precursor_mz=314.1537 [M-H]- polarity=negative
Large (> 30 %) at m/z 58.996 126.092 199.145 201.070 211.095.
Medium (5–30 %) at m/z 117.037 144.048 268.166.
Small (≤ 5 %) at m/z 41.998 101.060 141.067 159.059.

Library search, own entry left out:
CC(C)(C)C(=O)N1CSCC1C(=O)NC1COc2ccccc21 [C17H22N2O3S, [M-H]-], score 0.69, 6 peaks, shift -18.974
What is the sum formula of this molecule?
C14H25N3O3S
Ion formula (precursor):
C14H24N3O3S-
Write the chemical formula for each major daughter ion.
268.166 C13H22N3O3-, 211.095 C9H13N3O3-, 201.070 C8H13N2O2S-, 199.145 C10H19N2O2-, 144.048 C6H10NOS-, 126.092 C7H12NO-, 58.996 C2H3S-
Assigned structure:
C(C)(C)(C)C(=O)N1CSCC1C(=O)NCCCNC(C)=O
MS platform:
Orbitrap ID-X
Which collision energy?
NCE 30
